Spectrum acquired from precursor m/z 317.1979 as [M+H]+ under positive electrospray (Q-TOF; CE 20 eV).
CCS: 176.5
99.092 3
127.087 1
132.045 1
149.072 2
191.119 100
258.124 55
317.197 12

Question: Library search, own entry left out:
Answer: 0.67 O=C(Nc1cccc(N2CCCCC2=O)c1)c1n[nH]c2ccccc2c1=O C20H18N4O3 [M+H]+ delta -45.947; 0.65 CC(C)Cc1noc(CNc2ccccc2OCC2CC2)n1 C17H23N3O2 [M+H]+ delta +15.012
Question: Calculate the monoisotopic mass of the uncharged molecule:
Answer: 316.1899
Question: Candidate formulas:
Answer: C17H24N4O2 (+2.2 ppm), C12H25ClN8 (+4.9 ppm), C15H23F3N4 (+9.9 ppm); 18 CHNOPSFCl formulas within 10 ppm
Question: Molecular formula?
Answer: C17H24N4O2
Question: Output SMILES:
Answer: CCCCc1noc(CNc2cccc(C(=O)NC(C)C)c2)n1
